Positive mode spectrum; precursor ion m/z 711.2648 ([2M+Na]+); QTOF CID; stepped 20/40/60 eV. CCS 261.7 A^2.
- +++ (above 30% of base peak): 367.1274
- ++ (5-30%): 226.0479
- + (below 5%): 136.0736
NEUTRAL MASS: 344.1372
FORMULA: C18H20N2O5
PRECURSOR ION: C36H40N4NaO10+
FRAGMENTS: 367.1274 C18H20N2NaO5+, 226.0479 C11H9NNaO3+, 136.0736 C6H11NNaO+
GROUPS: carboxylic acid; amide; methoxy; benzene ring; pyrrolidine
SMILES: c1cccc(-c2oc(C)nc2C(=O)N2CCCC2(COC)C(=O)O)c1
NAME: 2-(methoxymethyl)-1-(2-methyl-5-phenyl-1,3-oxazole-4-carbonyl)pyrrolidine-2-carboxylic acid
